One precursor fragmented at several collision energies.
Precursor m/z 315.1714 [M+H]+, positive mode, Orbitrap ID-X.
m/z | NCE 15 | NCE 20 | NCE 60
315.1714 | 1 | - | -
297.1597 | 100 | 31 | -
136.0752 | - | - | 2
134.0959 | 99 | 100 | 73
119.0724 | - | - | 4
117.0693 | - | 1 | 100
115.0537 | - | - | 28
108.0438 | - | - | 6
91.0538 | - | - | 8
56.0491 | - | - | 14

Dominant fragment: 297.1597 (C18H21N2O2+) at low energy, 117.0693 (C9H9+) at high energy.
1. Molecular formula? C18H22N2O3
2. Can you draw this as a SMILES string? CCOc1ccc(NC(=O)NCC(C)(O)c2ccccc2)cc1
